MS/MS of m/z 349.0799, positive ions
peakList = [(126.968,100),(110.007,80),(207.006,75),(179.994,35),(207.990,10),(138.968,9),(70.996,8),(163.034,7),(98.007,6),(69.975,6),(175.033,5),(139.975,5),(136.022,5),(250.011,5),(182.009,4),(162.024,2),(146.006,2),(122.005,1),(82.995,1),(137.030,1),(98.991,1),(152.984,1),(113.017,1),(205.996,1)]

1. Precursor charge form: [M+H]+
2. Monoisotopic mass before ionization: 348.0715
3. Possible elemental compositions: C15H8N8O3 (+2.0 ppm), C15H16N4O2S2 (+3.3 ppm), C14H21Cl2F3S (+9.5 ppm), C9H12F4N4O6 (+9.6 ppm); 119 CHNOPSFCl formulas within 10 ppm
4. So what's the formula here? C15H16N4O2S2
5. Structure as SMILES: CC(=O)NC(C)(C)c1noc(-c2sc(-c3ccsc3)nc2C)n1
6. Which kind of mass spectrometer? Bruker timsTOF Pro 2
7. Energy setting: 60 eV
8. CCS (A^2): 187.3
